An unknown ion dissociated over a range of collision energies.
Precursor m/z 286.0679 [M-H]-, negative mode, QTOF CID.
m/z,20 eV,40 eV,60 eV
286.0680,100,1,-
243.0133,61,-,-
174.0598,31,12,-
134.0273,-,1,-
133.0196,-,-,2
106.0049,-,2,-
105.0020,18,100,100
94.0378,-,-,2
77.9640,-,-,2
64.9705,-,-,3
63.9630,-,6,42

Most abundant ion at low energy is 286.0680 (C13H17ClNO2S-); at high energy it is 105.0020 (C3H5O2S-).
FRAGMENTS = 243.0133 C10H10ClNO2S-, 174.0598 C7H12NO2S-, 105.0020 C3H5O2S-, 63.9630 O2S-
FORMULA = C13H18ClNO2S
SMILES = Clc1ccccc1C(NS(=O)(=O)C1CC1)C(C)C
